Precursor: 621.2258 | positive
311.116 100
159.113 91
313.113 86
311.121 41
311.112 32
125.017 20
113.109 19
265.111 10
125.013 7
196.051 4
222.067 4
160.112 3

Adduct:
[2M+H]+
Neutral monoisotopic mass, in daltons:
310.1084
Write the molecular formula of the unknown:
C15H19ClN2O3
What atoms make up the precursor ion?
C30H39Cl2N4O6+
Top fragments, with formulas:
311.116 C15H20ClN2O3+; 159.113 C7H15N2O2+; 125.017 C7H6Cl+
rdbe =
7
Propose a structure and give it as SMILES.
CC(C(=O)O)N1CCN(C(=O)Cc2ccccc2Cl)CC1
Which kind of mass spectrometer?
Bruker timsTOF Pro 2
CE:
20/40/60 eV combined
Collision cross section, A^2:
235.6
